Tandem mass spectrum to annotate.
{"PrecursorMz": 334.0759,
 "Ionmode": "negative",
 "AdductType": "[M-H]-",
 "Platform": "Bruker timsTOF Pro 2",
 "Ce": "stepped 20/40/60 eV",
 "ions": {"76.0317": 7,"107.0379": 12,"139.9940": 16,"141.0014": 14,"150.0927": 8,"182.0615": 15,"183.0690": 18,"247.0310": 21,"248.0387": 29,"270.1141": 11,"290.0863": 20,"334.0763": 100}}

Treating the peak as [M-H]- leaves a neutral of 334.0759 + 1.0073 = 335.0832 Da.
Exam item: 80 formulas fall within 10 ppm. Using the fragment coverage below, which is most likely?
C16H17NO5S +1.3 ppm, 92%
C14H19F2NO2S2 +1.9 ppm, 84%
C11H18ClN5O3S +3.8 ppm, 65%
Consensus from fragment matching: C16H17NO5S (+1.3 ppm error, RDBE 9).
The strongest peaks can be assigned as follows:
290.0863 C15H16NO3S-, loss of carbon dioxide (CO2)
248.0387 C12H10NO3S-, loss of C4H6O2
247.0310 C12H9NO3S-, loss of C4H7O2
150.0927 C9H12NO-, loss of C7H4O4S
141.0014 C6H5O2S-, loss of C10H11NO3
139.9940 C6H4O2S-, loss of C10H12NO3
107.0379 C6H5NO-, loss of C10H11O4S
Here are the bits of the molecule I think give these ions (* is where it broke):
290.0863 *c1ccc(S(=O)(=O)Nc2cccc(OCCC)c2)cc1
248.0387 *Oc1cccc(NS(=O)(=O)c2ccc(*)cc2)c1
247.0310 *Oc1cccc(NS(=O)(=O)c2ccc(*)cc2)c1
150.0927 *Nc1cccc(OCCC)c1
Identification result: 4-[(3-propoxyphenyl)sulfamoyl]benzoic acid (C16H17NO5S) with SMILES CCCOc1cccc(NS(=O)(=O)c2ccc(C(=O)O)cc2)c1.
